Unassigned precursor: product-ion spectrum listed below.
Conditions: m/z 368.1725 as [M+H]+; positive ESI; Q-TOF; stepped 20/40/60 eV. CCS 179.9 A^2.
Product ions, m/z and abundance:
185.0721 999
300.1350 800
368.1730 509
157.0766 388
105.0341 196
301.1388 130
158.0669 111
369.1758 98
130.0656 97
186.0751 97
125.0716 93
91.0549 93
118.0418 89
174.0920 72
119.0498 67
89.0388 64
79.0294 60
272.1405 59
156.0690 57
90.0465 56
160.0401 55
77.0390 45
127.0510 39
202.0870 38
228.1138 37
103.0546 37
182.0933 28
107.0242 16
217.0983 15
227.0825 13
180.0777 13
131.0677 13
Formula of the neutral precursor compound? C19H21N5O3
Write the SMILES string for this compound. CCc1nnc(C2CN(C(=O)c3ccc(Cn4cccn4)cc3)CCO2)o1
